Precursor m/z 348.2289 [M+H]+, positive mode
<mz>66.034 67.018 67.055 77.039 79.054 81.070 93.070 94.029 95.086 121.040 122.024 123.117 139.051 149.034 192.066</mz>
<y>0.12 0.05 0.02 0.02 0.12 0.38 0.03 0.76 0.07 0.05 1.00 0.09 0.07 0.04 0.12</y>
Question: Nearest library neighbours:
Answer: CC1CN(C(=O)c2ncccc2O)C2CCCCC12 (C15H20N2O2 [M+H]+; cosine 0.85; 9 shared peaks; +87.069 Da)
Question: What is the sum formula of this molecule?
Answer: C19H29N3O3
Question: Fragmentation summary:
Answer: 122.024 C6H4NO2+, 94.029 C5H4NO+, 81.070 C6H9+
Question: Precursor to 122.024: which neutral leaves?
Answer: C13H26N2O
Question: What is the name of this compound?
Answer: 2-(oxolan-3-yloxy)-N-(2,2,6,6-tetramethylpiperidin-4-yl)pyridine-4-carboxamide
Question: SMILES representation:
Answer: CC1(C)CC(NC(=O)c2ccnc(OC3CCOC3)c2)CC(C)(C)N1
Question: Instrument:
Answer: Bruker timsTOF Pro 2
Question: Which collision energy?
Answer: 60 eV
Question: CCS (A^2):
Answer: 195.5
